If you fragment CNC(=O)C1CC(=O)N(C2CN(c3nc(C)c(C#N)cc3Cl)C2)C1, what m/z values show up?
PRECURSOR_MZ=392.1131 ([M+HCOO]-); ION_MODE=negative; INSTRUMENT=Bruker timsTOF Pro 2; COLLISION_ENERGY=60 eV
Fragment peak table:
small peaks, ≤ 5 % at m/z 124.042 111.032.
mid-size peaks, 5–30 % at m/z 166.018.
big peaks, > 30 % at m/z 112.040 84.045.
CCS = 192.2
